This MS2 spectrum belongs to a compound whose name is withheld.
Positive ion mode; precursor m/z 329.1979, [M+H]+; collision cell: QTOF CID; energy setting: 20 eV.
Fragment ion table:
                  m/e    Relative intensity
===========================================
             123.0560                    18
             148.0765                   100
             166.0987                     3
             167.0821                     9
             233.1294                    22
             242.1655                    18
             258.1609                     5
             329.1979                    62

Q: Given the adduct [M+H]+, what is the neutral mass? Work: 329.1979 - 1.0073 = 328.1906 Da.
The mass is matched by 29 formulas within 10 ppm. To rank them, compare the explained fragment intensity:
C18H24N4O2 +2.1 ppm, 100%
C11H21FN10O +6.8 ppm, 100%
C11H24N10S 0.0 ppm, 89%
C13H25ClN8 +4.7 ppm, 89%
Coverage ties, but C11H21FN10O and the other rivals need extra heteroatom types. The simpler C18H24N4O2 is right (+2.1 ppm; RDBE 9).
Given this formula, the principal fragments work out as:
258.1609 C15H20N3O+, loss of C3H5NO
242.1655 C15H20N3+, loss of C3H5NO2
233.1294 C13H17N2O2+, loss of C5H8N2
166.0987 C8H12N3O+, loss of C10H13NO
148.0765 C9H10NO+, loss of C9H15N3O
123.0560 C6H7N2O+, loss of C12H18N2O
The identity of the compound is CCn1cc(C2CN(C(=O)c3ccc(N(C)C)cc3)CCO2)cn1, formula C18H24N4O2.
